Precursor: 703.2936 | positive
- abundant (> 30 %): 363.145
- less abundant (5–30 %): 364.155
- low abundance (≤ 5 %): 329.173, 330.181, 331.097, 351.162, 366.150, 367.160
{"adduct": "[2M+Na]+", "formula": "C18H20N4O3", "instrument": "Bruker timsTOF Pro 2", "collision_energy": "stepped 20/40/60 eV", "ccs": "240.8"}
